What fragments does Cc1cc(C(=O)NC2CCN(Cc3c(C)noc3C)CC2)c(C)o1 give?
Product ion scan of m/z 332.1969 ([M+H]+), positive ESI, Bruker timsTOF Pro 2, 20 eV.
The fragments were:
data <- data.frame(moz = c(332.1974, 223.1448, 110.0603, 123.0445, 68.0498, 193.1345, 206.1178, 82.0653, 84.0809),
  h = c(100, 58, 43, 15, 3, 3, 3, 3, 2))
Collision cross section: 181.9
